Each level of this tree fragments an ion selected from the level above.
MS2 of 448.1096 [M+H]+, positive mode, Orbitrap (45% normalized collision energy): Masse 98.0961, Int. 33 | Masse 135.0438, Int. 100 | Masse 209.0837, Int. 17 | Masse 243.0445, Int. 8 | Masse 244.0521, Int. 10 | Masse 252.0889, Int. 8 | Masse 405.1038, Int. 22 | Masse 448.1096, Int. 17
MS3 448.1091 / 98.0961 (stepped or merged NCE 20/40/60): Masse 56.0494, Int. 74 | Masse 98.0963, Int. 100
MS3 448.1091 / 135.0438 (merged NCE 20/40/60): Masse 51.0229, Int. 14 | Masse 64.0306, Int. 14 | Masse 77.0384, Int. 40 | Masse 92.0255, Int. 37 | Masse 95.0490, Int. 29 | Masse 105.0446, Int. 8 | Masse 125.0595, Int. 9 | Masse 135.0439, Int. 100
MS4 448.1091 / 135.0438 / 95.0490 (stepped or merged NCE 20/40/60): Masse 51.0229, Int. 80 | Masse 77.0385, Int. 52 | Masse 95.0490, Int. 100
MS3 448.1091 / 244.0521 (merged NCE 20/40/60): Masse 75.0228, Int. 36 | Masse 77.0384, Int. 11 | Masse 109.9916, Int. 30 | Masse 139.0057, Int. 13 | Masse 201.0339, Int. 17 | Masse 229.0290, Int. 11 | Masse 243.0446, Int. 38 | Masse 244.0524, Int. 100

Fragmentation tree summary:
C21H23ClN3O4S+, minus C15H11ClN2O4S gives C6H12N+
Formula	C21H22ClN3O4S
Smiles	COc1ccc(-c2nnc(-c3ccc(Cl)c(S(=O)(=O)N4CCC(C)CC4)c3)o2)cc1
Name	1-{2-CHLORO-5-[5-(4-METHOXYPHENYL)-1,3,4-OXADIAZOL-2-YL]BENZENESULFONYL}-4-METHYLPIPERIDINE
